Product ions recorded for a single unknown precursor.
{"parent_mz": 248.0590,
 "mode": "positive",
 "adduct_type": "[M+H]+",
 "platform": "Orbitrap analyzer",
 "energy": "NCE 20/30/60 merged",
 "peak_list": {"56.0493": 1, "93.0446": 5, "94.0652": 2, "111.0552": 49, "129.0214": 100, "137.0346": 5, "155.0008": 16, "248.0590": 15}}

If [M+H]+ is correct, the neutral compound is 248.0590 - 1.0073 = 247.0517 Da.
Against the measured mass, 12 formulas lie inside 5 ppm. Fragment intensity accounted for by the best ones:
C7H7F2N5O3 +0.1 ppm, 100%
C12H10ClN3O +2.0 ppm, 100%
C11H10N3O2P +2.7 ppm, 100%
C10H6FN5O2 +4.7 ppm, 100%
Fragment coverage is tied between C12H10ClN3O and C7H7F2N5O3; the assignment is C12H10ClN3O (+2.0 ppm, RDBE 9).
Reading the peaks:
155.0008 C6H4ClN2O+, loss of C6H7N
129.0214 C5H6ClN2+, loss of C7H5NO
93.0446 C5H5N2+, loss of C7H6ClNO
What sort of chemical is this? Halopyridines
Name: Forchlorfenuron; Formula: C12H10ClN3O; SMILES: c1cc(NC(=O)Nc2ccccc2)cc(Cl)n1
